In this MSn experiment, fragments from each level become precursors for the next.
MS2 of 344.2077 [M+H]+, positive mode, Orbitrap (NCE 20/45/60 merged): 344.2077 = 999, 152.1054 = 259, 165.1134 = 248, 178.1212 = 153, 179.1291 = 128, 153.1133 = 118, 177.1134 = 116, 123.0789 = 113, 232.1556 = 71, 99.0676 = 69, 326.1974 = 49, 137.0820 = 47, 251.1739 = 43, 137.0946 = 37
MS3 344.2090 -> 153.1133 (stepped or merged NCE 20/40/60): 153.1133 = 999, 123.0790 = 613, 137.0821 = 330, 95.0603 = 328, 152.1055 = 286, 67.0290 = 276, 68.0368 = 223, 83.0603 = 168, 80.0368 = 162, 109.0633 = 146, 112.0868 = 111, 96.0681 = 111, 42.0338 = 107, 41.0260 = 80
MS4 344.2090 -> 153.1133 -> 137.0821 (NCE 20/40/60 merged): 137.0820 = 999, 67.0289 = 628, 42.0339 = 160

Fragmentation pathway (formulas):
C18H26N5O2+ -(C11H13NO2)-> C7H13N4+ -(CH4)-> C6H9N4+
FORMULA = C18H25N5O2
SMILES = Cc1nc(NCCNC(=O)C(C)Oc2ccccc2)cc(N(C)C)n1
